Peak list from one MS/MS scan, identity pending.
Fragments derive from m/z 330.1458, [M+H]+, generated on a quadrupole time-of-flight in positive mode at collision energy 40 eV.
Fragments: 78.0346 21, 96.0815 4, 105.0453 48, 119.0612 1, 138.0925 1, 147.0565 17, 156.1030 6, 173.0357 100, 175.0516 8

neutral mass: 329.1376
precursor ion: C17H20N3O4+
fragments: 175.0516 C9H7N2O2+, 173.0357 C9H5N2O2+, 156.1030 C8H14NO2+, 147.0565 C8H7N2O+, 96.0815 C6H10N+, 78.0346 C5H4N+
formula: C17H19N3O4
rdbe: 10
groups: carboxylic acid; amide; pyridine; piperidine; pyrimidine
smiles: O=C(O)CCC1CCCN(C(=O)c2cnc3ccccn3c2=O)C1
